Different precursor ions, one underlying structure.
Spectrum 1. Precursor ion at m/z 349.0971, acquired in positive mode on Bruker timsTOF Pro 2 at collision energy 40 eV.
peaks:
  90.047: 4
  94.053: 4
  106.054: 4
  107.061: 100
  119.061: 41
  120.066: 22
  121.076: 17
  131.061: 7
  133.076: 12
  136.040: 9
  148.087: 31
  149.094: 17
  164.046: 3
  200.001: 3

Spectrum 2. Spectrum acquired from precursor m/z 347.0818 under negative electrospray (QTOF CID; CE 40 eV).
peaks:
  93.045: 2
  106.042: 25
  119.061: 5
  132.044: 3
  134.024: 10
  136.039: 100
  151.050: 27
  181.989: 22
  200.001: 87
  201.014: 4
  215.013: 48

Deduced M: 348.0898 from 349.0971 as [M+H]+, 348.0891 from 347.0818 as [M-H]-.
Deduce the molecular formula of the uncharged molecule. C15H16N4O4S
Label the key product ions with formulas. from the [M+H]+ precursor, 148.087 C8H10N3+, 133.076 C8H9N2+, 121.076 C7H9N2+, 119.061 C7H7N2+, 107.061 C6H7N2+
SMILES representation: c1(C2CCN(S(=O)(=O)c3cc([N+](=O)[O-])ccc3C)C2)cnccn1
